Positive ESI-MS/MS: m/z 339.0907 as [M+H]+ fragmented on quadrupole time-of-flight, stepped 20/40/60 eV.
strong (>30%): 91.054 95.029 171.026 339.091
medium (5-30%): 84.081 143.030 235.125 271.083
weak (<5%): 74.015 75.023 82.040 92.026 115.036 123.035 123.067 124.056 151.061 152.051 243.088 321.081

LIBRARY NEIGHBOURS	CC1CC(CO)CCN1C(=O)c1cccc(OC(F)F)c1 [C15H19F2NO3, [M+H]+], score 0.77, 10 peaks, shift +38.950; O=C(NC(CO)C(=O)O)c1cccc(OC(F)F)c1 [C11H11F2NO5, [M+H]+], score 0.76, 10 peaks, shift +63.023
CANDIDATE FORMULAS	C18H20Cl2O2 (-1.8 ppm), C14H12F2N4O4 (+2.3 ppm), C15H13F3N4S (+6.3 ppm); 101 CHNOPSFCl formulas within 10 ppm
FORMULA	C14H12F2N4O4
FRAGMENTS	271.083 C13H11N4O3+; 171.026 C8H5F2O2+; 143.030 C7H5F2O+; 124.056 C7H7FN+; 123.067 C5H7N4+; 115.036 C6H5F2+; 95.029 C6H4F+; 75.023 C6H3+
SMILES	O=C(O)C1Cn2cnnc2CN1C(=O)c1cccc(OC(F)F)c1
